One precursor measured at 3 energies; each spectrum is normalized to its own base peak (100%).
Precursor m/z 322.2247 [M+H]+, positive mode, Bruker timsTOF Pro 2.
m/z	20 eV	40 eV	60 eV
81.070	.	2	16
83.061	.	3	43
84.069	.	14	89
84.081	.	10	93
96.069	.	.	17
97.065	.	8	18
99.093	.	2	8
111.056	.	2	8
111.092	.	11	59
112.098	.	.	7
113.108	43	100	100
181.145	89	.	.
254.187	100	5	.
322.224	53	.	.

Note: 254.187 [C13H24N3O2+] is the top peak at low CE, replaced by 113.108 [C6H13N2+] once the energy is high.
Empirical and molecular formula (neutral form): C16H27N5O2. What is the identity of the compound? 4-ethyl-3-(1H-imidazol-2-yl)-N-[2-(oxolan-2-yl)ethyl]piperazine-1-carboxamide. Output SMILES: CCN1CCN(C(=O)NCCC2CCCO2)CC1c1ncc[nH]1.
